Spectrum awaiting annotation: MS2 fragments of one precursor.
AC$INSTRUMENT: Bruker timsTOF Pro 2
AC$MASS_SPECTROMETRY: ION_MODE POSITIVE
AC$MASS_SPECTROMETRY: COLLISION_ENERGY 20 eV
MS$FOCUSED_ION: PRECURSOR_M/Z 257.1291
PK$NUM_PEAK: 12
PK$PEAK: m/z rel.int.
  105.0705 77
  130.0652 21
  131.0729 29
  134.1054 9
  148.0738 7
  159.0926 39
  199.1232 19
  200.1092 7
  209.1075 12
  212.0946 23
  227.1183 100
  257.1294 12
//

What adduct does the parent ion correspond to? [M+H-CH3OH]+. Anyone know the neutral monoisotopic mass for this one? 288.1474. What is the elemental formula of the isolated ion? C15H17N2O2+. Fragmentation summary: 227.1183 C14H15N2O+, 212.0946 C13H12N2O+, 209.1075 C14H13N2+, 199.1232 C13H15N2+, 159.0926 C10H11N2+, 105.0705 C8H9+. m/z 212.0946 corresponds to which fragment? C13H12N2O+. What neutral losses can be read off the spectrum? CH2O (formaldehyde) to 227.1183. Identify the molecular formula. C16H20N2O3. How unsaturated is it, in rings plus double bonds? 8. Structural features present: methoxy; benzene ring. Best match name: 5-(4-methoxyoxan-4-yl)-3-[(2-methylphenyl)methyl]-1,2,4-oxadiazole. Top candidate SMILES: COC1(c2nc(Cc3ccccc3C)no2)CCOCC1.
